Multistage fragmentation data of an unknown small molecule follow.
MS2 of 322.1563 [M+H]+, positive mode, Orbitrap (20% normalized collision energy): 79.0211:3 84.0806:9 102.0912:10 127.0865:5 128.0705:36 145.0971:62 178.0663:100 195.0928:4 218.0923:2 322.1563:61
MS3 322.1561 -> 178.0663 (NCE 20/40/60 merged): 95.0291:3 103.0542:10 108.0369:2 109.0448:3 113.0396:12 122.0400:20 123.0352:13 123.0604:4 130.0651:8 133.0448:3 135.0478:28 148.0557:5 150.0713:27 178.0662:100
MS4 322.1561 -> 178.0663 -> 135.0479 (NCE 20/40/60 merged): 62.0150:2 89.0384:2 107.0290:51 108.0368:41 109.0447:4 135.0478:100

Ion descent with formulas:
C16H21FN3O3+ -(C6H12N2O2)-> C10H9FNO+ -(C2H3O)-> C8H6FN+
Elemental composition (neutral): C16H20FN3O3
Give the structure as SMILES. O=C(NC1CC(=O)N(c2cccc(F)c2)C1)N1CCC(O)CC1
